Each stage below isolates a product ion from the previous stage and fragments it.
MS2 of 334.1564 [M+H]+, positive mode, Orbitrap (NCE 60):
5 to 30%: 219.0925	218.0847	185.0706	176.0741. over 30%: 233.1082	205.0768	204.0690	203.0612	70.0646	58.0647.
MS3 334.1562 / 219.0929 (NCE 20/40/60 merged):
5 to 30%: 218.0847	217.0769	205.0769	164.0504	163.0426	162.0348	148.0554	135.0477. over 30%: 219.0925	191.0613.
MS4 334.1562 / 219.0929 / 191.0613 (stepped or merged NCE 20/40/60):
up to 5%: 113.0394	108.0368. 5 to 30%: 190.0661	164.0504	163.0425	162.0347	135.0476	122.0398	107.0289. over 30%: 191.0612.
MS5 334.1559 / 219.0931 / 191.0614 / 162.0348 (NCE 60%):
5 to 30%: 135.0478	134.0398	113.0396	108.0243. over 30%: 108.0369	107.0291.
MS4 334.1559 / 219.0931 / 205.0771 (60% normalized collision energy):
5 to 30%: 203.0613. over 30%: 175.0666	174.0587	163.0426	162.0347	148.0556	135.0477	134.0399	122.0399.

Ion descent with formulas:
C17H21FN3O3+, minus C5H9NO2 gives C12H12FN2O+, minus C2H4 gives C10H8FN2O+, minus CH3N gives C9H5FNO+
C17H21FN3O3+, minus C5H9NO2 gives C12H12FN2O+, minus CH2 gives C11H10FN2O+
- Which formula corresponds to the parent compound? C17H20FN3O3
- What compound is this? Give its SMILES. c1(F)cc2c(=O)c(C(=O)O)cn(CC)c2cc1N1CCN(C)CC1
- State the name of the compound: Pefloxacin
